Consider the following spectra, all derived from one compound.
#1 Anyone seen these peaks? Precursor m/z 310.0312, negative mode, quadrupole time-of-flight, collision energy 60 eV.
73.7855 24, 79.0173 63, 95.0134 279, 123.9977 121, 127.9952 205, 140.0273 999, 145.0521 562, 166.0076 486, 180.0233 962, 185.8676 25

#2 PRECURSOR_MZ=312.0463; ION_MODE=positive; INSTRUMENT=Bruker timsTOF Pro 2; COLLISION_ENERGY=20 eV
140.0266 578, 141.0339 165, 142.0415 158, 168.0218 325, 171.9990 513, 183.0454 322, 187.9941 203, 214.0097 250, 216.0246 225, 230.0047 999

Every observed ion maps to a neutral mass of 311.0385 from 310.0312 as [M-H]-; 311.0390 from 312.0463 as [M+H]+.
What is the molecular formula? C14H14ClNO3S. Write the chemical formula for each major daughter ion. from the [M+H]+ precursor, 230.0047 C9H9ClNO2S+; 214.0097 C9H9ClNOS+; 171.9990 C7H7ClNS+; 168.0218 C8H7ClNO+; 140.0266 C7H7ClN+. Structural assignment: Cc1cc(Cl)ccc1NC(=O)CS(=O)c1ccoc1C. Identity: N-(4-chloro-2-methylphenyl)-2-[(2-methylfuran-3-yl)sulfinyl]acetamide.
